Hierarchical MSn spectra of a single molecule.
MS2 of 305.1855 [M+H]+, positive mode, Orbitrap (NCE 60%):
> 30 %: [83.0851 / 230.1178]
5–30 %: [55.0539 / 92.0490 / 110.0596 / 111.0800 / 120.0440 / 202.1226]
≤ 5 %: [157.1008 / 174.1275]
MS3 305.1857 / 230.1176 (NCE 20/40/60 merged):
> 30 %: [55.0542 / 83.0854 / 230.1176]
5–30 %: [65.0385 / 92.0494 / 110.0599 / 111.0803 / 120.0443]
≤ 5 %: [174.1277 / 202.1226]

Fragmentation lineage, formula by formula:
C17H25N2O3+, minus C3H9NO gives C14H16NO2+
Question: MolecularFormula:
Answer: C17H24N2O3
Question: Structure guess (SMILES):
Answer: c1cc(NC(=O)C2CCCCC2)cc(C(=O)NCCOC)c1
